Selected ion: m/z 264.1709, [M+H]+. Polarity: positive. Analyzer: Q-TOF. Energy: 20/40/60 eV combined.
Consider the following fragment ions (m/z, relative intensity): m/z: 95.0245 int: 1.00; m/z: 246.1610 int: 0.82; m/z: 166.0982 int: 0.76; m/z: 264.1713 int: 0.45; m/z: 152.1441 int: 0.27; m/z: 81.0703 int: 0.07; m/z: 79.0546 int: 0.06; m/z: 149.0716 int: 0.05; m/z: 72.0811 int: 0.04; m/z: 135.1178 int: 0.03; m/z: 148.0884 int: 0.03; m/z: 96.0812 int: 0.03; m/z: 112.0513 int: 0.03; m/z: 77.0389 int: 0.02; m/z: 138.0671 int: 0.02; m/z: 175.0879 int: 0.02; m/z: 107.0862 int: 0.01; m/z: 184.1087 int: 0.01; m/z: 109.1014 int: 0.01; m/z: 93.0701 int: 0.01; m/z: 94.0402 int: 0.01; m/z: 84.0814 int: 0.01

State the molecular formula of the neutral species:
C14H21N3O2
Report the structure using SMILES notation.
N1(C(=O)c2cc[nH]n2)CC(C)(C)OC2(CCCC2)C1
